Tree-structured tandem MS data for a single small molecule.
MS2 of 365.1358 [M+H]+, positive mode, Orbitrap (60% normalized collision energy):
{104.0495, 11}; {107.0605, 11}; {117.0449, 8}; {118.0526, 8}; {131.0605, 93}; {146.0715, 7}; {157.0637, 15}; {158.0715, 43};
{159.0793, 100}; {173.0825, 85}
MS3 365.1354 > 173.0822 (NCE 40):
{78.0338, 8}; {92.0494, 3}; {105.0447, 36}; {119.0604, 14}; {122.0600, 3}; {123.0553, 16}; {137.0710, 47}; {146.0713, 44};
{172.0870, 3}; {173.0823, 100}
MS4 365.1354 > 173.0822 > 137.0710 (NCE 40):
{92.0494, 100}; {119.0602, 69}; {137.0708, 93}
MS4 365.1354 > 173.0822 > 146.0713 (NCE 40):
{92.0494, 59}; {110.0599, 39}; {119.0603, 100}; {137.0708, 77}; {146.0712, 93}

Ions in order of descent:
C18H17N6O3+ -(C9H8N2O3)-> C9H9N4+ -(CHN)-> C8H8N3+
Suggest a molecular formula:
C18H16N6O3
Structure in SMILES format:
O=C(CCc1nc(-c2ccco2)no1)NCc1ccnc(-n2ccnc2)c1
